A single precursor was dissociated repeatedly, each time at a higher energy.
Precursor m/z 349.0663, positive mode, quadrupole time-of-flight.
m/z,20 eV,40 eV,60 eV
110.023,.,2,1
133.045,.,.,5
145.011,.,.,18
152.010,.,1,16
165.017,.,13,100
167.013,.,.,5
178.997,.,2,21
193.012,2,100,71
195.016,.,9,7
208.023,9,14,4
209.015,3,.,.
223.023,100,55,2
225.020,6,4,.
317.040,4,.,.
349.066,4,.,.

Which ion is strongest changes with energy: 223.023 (C11H8FO2S+) at the low end, 165.017 (C9H6FS+) at the high end.
adduct	[M+H]+
fragments	223.023 C11H8FO2S+, 208.023 C10H7FNOS+, 193.012 C10H6FOS+, 178.997 C9H4FOS+, 165.017 C9H6FS+, 152.010 C8H5FS+
formula	C16H13FN2O4S
smiles	COC(=O)c1sc2cccc(F)c2c1CNC(=O)Cc1ccon1
